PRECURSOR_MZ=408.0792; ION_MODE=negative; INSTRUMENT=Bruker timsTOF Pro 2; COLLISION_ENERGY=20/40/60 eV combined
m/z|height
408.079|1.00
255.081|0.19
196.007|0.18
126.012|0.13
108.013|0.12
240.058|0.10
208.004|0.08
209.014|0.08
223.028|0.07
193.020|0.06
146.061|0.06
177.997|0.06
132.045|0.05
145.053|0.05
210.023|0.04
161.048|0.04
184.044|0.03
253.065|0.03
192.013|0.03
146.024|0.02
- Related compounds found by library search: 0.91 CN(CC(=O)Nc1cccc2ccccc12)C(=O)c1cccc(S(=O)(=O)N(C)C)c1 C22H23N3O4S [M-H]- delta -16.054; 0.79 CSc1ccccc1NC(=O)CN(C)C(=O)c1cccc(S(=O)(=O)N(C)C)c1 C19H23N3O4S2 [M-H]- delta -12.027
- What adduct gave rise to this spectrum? [M-H]-
- Elemental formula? C18H20ClN3O4S
- Which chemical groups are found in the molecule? amide; sulfonamide; benzene ring; aryl chloride
- Any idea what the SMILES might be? CN(CC(=O)Nc1ccc(Cl)cc1)C(=O)c1cccc(S(=O)(=O)N(C)C)c1
